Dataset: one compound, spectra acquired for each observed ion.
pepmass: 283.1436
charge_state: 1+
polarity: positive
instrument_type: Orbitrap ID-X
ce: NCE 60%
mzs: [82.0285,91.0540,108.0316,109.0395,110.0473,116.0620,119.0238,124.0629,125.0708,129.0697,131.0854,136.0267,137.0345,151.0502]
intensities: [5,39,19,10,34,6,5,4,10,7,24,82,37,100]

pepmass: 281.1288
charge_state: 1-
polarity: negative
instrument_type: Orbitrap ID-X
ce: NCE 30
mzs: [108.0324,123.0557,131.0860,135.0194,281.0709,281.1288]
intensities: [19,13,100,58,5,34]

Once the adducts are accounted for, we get 282.1363 from 283.1436 as [M+H]+, 282.1361 from 281.1288 as [M-H]-.
FORMULA: C17H18N2O2
FRAGMENTS: from the [M-H]- precursor, 135.0194 C6H3N2O2-, 131.0860 C10H11-, 123.0557 C6H7N2O-, 108.0324 C5H4N2O-
SMILES: COc1ccc(NC(=O)C(c2ccccc2)C2CC2)cn1
